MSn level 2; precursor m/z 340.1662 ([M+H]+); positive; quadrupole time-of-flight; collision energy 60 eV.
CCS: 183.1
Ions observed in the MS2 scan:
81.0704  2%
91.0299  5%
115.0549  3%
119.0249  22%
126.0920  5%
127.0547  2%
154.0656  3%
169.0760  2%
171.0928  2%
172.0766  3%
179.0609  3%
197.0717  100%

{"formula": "C19H21N3O3", "smiles": "O=C(O)CC1CCCN(C(=O)Nc2ccnc(-c3ccccc3)c2)C1"}
